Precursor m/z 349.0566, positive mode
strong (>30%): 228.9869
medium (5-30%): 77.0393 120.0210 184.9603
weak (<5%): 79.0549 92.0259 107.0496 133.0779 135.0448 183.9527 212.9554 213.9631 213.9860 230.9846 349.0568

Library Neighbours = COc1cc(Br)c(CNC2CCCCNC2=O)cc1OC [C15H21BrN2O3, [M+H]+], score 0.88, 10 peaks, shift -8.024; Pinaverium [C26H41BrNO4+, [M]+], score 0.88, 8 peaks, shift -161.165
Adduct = [M+H]+
Formula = C13H18BrFN2O3
Smiles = c1(OC)c(Br)cc(CNC(=O)NCCCF)cc1OC
Instrument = Bruker timsTOF Pro 2
Collision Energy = stepped 20/40/60 eV
Ccs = 169.4
